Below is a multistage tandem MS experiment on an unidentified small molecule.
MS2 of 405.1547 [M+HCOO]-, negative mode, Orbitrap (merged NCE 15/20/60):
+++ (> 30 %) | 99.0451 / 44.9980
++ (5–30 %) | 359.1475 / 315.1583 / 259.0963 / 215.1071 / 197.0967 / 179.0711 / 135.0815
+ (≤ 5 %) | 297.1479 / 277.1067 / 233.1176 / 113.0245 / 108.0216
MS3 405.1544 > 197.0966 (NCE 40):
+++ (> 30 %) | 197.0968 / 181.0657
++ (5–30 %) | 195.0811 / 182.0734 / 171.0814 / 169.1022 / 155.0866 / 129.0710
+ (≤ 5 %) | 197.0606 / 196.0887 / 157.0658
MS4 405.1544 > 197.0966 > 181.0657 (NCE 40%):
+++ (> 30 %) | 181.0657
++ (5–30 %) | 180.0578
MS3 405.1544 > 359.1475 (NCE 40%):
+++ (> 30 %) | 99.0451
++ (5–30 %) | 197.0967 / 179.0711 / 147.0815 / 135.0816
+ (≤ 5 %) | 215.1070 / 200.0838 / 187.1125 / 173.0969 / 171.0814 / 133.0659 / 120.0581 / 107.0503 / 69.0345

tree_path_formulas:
C21H25O8- -(C7H12O7)-> C14H13O- -(CH4)-> C13H9O-
C21H25O8- -(CH2O2)-> C20H23O6-
MolecularFormula: C20H24O6
Chemical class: Terpene lactones
SMILES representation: C12CC(C)=CC(=O)C=C(C)C(OC(=O)C(C)=CC)C(O)C1C(=C)C(=O)O2
